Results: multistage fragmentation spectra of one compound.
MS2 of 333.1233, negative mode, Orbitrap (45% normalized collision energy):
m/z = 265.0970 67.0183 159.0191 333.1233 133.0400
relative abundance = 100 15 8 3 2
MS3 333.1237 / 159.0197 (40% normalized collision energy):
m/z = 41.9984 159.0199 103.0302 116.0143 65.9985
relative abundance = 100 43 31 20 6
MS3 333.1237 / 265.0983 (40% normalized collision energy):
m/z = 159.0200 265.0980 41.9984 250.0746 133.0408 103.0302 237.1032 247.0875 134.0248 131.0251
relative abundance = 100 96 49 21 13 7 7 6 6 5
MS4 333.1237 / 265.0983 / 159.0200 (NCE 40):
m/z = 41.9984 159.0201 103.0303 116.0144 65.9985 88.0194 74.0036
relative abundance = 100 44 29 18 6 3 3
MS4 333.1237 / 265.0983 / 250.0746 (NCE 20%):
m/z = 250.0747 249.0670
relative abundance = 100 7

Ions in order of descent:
C20H17N2O3-, minus C12H14O gives C8H3N2O2-
C20H17N2O3-, minus C4H4O gives C16H13N2O2-, minus C8H10 gives C8H3N2O2-
C20H17N2O3-, minus C4H4O gives C16H13N2O2-, minus CH3 gives C15H10N2O2-
Identify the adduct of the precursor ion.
[M-H]-
Give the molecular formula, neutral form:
C20H18N2O3
Annotated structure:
CCc1ccc(C(=O)Nc2cccc(NC(=O)c3ccco3)c2)cc1
